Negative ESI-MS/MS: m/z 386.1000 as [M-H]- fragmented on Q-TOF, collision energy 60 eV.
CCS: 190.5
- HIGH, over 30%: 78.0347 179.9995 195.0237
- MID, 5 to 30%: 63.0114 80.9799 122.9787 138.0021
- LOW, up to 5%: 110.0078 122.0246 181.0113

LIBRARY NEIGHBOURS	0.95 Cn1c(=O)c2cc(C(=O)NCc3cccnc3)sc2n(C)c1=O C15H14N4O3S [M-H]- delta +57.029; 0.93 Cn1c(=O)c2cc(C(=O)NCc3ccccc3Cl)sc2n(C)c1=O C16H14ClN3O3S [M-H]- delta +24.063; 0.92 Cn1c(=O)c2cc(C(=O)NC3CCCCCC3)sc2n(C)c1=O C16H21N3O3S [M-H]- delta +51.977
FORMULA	C16H19F2N3O4S
FRAGMENTS	195.0237 C8H7N2O2S-; 179.9995 C7H4N2O2S-
SMILES	Cn1c(=O)c2cc(C(=O)NCC3(O)CCC(F)(F)CC3)sc2n(C)c1=O
